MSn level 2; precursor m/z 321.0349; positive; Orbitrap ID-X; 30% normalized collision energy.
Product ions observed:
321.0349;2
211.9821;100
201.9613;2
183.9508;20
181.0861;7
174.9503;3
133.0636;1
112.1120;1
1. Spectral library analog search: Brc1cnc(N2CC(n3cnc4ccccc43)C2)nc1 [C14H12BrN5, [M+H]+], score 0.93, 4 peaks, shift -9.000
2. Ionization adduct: [M+H]+
3. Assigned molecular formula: C13H13BrN4O
4. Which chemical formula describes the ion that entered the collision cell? C13H14BrN4O+
5. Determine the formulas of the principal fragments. 211.9821 C7H7BrN3+; 183.9508 C5H3BrN3+
6. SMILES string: Cc1cc(OC2CN(c3ncc(Br)cn3)C2)ccn1
